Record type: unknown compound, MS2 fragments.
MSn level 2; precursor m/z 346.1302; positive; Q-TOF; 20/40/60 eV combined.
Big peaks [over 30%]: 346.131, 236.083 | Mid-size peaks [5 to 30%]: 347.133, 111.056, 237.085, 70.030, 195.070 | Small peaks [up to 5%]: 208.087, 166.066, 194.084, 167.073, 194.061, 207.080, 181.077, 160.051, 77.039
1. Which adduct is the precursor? [M+H]+
2. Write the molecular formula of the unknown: C19H15N5O2
3. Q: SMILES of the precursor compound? COc1cc(C(=O)Nc2nc3ccccc3n2-c2ccccc2)ncn1
